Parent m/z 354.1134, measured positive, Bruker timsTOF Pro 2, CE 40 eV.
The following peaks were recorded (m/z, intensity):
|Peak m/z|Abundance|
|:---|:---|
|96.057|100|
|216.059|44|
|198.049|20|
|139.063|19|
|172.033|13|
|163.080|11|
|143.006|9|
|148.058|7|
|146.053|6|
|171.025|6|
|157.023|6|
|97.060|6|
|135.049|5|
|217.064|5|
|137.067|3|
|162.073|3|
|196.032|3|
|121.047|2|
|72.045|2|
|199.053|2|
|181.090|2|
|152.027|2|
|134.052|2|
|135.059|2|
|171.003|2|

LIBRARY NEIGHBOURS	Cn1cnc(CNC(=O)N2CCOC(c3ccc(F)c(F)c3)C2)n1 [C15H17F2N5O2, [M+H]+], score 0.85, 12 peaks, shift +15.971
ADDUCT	[M+H]+
NEUTRAL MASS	353.1055
FORMULA	C15H17ClFN5O2
FRAGMENTS	216.059 C10H12ClFNO+; 198.049 C10H10ClFN+; 172.033 C8H8ClFN+; 163.080 C10H10FN+; 157.023 C8H7ClF+; 148.058 C9H7FN+; 146.053 C10H7F+; 143.006 C7H5ClF+
SMILES	Cn1cnc(CNC(=O)N2CCOC(c3ccc(F)c(Cl)c3)C2)n1
